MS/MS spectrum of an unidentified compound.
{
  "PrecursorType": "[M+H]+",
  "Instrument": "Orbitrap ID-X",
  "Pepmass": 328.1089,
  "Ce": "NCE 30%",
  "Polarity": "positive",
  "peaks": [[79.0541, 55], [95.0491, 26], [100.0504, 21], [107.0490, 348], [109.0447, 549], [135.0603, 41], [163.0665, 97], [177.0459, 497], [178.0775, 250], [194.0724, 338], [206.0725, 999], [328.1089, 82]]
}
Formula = C17H14FN3O3
Smiles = O=C(COc1ccccc1)Nc1nnc(Cc2ccc(F)cc2)o1
